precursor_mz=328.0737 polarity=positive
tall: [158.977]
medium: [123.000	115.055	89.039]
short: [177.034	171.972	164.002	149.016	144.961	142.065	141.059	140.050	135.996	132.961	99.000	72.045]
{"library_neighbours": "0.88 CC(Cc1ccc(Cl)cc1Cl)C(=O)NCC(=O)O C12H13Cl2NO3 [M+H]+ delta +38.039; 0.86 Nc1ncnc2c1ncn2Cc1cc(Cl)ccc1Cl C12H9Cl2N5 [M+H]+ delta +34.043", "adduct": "[M+H]+", "formula": "C13H15Cl2N5O", "precursor_ion": "C13H16Cl2N5O+", "fragments": "158.977 C7H5Cl2+; 123.000 C7H4Cl+; 89.039 C7H5+; 72.045 C3H6NO+", "smiles": "CN(C)C(=O)NCc1cn(Cc2c(Cl)cccc2Cl)nn1", "instrument": "Bruker timsTOF Pro 2", "collision_energy": "60 eV", "ccs": "173.1"}
